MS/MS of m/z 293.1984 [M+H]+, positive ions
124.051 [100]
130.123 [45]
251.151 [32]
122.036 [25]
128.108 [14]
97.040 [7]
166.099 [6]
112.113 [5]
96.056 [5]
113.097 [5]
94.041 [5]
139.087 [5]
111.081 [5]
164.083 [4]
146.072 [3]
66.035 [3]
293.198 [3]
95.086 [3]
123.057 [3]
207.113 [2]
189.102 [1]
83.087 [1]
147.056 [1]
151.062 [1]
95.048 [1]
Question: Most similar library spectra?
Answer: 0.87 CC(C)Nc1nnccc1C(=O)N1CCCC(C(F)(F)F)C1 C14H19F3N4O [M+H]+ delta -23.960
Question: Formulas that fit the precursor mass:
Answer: C15H24N4O2 (+4.1 ppm), C10H25ClN8 (+7.0 ppm), C8H21FN10O (+9.4 ppm); 12 CHNOPSFCl formulas within 10 ppm
Question: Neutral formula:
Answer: C15H24N4O2
Question: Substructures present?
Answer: amide, alcohol, pyrrolidine
Question: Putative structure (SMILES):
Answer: N(c1nnccc1C(=O)N1CCC(CCCO)C1)C(C)C
Question: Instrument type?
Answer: Bruker timsTOF Pro 2
Question: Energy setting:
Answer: 40 eV
Question: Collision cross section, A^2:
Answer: 172.2
